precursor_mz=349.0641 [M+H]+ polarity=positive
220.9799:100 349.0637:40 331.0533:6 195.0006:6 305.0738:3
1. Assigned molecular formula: C11H16N4O5S2
2. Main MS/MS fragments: 331.0533 C11H15N4O4S2+; 220.9799 C4H5N4O3S2+; 195.0006 C3H7N4O2S2+
3. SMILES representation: CS(=O)(=O)Nc1nnc(NC(=O)C(C(=O)O)C2CCCC2)s1
4. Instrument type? Bruker timsTOF Pro 2
5. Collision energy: 20 eV
6. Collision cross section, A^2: 181.6
